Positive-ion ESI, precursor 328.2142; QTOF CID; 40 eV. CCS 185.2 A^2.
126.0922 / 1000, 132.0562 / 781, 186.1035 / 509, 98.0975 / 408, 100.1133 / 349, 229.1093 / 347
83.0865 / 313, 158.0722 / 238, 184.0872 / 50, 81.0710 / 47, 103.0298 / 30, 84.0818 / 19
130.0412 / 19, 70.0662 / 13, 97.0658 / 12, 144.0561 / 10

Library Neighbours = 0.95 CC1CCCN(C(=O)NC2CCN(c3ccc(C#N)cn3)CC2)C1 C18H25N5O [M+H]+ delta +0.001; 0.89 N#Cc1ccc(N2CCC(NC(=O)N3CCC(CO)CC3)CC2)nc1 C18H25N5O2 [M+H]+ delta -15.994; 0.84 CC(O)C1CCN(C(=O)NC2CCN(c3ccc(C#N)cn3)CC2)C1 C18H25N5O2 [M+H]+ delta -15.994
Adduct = [M+H]+
Formula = C18H25N5O
Rdbe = 9
Smiles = N#Cc1ccc(N2CCC(NC(=O)N3CCCCCC3)CC2)nc1
